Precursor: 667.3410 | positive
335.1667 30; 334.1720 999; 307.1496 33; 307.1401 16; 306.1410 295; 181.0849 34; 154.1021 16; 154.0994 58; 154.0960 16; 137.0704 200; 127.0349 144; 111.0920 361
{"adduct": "[2M+H]+", "formula": "C18H21F2N3O", "precursor_ion": "C36H43F4N6O2+", "rdbe": "9", "smiles": "c1(F)cccc(F)c1C1(CNC(=O)c2c(C)nn(C)c2C)CCC1", "name": "N-{[1-(2,6-difluorophenyl)cyclobutyl]methyl}-1,3,5-trimethyl-1H-pyrazole-4-carboxamide", "instrument": "Bruker timsTOF Pro 2", "collision_energy": "60 eV", "ccs": "252.6"}
